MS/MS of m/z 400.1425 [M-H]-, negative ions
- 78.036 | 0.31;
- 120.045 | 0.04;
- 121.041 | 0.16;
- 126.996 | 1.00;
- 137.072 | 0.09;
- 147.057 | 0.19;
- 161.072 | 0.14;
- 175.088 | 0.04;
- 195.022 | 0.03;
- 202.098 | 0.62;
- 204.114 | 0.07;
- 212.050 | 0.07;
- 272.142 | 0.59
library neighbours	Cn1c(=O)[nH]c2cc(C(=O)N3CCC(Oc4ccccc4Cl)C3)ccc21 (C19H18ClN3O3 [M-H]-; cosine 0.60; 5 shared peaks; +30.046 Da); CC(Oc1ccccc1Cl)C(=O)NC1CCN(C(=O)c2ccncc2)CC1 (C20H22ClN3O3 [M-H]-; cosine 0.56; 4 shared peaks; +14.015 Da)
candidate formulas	C15H24F4N3O3P (+1.6 ppm), C21H24ClN3O3 (-2.1 ppm), C11H25ClFN9O2S (-6.7 ppm), C14H25F6NO3S (+9.6 ppm); 118 CHNOPSFCl formulas within 10 ppm
formula	C21H24ClN3O3
precursor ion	C21H23ClN3O3-
fragments	202.098 C11H12N3O-, 147.057 C8H7N2O-, 126.996 C6H4ClO-, 121.041 C6H5N2O-, 78.036 C5H4N-
groups	amide, benzene ring, pyridine, piperidine, aryl chloride
smiles	CC(C)(Oc1ccc(Cl)cc1)C(=O)N1CCC(NC(=O)c2ccncc2)CC1
instrument	Bruker timsTOF Pro 2
collision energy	40 eV
ccs	204.0
